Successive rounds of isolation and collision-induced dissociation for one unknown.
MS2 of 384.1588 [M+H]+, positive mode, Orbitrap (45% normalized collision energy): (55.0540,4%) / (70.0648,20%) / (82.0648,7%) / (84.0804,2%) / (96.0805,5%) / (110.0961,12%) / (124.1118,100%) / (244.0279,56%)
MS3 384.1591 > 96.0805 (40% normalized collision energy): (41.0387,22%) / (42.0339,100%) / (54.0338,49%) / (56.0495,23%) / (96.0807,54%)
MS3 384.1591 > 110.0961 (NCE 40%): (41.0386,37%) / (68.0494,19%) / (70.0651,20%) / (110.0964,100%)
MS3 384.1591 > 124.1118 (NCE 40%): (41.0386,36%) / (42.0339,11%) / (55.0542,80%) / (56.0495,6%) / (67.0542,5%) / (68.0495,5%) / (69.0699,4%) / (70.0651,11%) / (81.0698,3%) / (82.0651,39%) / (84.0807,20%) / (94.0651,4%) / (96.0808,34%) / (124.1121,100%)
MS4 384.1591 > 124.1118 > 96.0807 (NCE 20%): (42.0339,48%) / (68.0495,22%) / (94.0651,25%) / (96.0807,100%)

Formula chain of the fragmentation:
C17H26N3O5S+ -(C11H16N2O5S)-> C6H10N+
C17H26N3O5S+ -(C10H14N2O5S)-> C7H12N+
C17H26N3O5S+ -(C9H12N2O5S)-> C8H14N+ -(C2H4)-> C6H10N+
- Neutral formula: C17H25N3O5S
- Ontology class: Benzenesulfonamides
- Best-matching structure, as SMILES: C=CCN1CCCC1CNC(=O)c1cc(S(N)(=O)=O)cc(OC)c1OC
- Name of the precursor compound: Veralipride
